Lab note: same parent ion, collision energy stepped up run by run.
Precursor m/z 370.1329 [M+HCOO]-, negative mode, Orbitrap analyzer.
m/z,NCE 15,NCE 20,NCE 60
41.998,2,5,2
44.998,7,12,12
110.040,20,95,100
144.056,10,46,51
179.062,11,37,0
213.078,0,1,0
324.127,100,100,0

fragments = 324.127 C17H15FN5O-
formula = C17H16FN5O
smiles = O=C(NCCn1ccc(-c2ccccn2)n1)Nc1ccc(F)cc1
